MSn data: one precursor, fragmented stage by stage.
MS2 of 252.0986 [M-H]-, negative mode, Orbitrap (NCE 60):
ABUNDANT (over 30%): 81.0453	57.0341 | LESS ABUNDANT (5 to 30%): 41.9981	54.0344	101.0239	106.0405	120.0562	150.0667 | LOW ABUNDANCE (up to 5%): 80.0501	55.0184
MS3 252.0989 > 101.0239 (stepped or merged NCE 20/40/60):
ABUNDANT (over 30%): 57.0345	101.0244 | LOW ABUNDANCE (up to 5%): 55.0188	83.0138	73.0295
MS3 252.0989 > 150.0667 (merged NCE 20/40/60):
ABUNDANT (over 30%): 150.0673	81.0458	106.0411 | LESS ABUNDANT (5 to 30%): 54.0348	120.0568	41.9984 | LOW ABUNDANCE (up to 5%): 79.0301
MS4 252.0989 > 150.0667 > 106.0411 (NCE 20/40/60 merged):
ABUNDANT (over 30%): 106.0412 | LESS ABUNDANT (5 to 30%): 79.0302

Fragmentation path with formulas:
C11H14N3O4- -(C7H9N3O)-> C4H5O3-
C11H14N3O4- -(C4H6O3)-> C7H8N3O- -(C2H4O)-> C5H4N3-
Which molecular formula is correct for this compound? C11H15N3O4
Assigned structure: Cc1cn[nH]c1C(=O)N1CCOCC1CC(=O)O
